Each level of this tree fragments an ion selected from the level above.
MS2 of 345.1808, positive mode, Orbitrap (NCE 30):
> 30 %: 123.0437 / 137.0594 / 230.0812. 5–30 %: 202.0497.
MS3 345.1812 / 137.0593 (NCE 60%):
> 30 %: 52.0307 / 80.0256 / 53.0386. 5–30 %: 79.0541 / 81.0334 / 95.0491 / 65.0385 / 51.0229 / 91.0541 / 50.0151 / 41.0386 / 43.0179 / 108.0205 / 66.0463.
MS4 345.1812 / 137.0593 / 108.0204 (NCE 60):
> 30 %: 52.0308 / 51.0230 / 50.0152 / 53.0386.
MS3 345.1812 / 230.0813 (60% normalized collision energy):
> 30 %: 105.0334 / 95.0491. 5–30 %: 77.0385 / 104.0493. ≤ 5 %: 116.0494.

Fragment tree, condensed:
C19H25N2O4+, minus C11H16N2O2 gives C8H9O2+, minus C2H5 gives C6H4O2+
C19H25N2O4+, minus C6H13NO gives C13H12NO3+
1. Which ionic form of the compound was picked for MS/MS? [M+H]+
2. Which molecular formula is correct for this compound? C19H24N2O4
3. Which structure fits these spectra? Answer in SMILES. CCCc1occc1C(=O)N1CCN(C(=O)c2cc(C)oc2C)CC1
